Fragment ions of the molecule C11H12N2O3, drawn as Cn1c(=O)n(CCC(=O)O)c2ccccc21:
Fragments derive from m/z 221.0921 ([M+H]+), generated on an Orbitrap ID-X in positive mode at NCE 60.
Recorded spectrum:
BEGIN PEAKS
55.0176; 12.9
65.0383; 7.2
91.0540; 2.7
92.0492; 51.0
106.0649; 2.3
118.0524; 2.7
133.0759; 100.0
149.0709; 11.5
161.0710; 76.6
END PEAKS
